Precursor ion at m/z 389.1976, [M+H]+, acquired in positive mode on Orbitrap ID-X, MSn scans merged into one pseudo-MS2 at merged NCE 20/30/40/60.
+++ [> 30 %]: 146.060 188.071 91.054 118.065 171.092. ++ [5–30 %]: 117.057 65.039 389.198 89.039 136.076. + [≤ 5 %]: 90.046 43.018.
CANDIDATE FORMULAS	C23H24N4O2 (+1.0 ppm), C13H33N4O5PS (-1.6 ppm), C18H25ClN8 (+3.2 ppm), C21H29N2O3P (-3.2 ppm); 46 CHNOPSFCl formulas within 5 ppm
FORMULA	C23H24N4O2
PRECURSOR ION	C23H25N4O2+
SMILES	CC(=O)N1CCc2cc(C(=O)N(C)Cc3nccn3Cc3ccccc3)ccc21
